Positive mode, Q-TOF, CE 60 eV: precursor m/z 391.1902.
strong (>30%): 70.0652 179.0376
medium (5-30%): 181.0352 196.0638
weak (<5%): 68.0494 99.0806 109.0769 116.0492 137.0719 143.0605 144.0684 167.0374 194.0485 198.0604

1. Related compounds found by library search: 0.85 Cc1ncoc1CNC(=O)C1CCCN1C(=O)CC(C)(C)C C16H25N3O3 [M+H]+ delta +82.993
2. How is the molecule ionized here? [M+H]+
3. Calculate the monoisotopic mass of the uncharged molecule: 390.1823
4. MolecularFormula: C20H27ClN4O2
5. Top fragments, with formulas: 196.0638 C9H11ClN3+, 179.0376 C9H8ClN2+, 70.0652 C4H8N+
6. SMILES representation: Cn1c(CNC(=O)C2CCCN2C(=O)CC(C)(C)C)nc2cccc(Cl)c21
